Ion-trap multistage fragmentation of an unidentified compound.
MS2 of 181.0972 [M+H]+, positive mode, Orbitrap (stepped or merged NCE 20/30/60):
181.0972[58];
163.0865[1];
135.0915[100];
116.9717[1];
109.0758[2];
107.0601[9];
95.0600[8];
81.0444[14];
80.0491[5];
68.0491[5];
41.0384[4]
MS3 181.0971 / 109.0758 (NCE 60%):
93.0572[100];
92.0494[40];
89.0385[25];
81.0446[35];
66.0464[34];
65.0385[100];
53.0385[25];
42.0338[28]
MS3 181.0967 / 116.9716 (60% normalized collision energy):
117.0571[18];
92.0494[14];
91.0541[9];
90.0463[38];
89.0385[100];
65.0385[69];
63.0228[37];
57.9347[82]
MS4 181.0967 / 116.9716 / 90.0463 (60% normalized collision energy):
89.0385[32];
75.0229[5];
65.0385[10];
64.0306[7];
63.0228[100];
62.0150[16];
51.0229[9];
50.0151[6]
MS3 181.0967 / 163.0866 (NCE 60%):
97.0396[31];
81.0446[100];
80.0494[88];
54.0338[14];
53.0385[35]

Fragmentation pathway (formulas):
C9H13N2O2+, minus C3H4O2 gives C6H9N2+
C9H13N2O2+, minus H2O gives C9H11N2O+
What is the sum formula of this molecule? C9H12N2O2. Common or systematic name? 2-(3-cyclopropyl-1H-pyrazol-1-yl)propanoic acid. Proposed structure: CC(C(=O)O)n1ccc(C2CC2)n1.
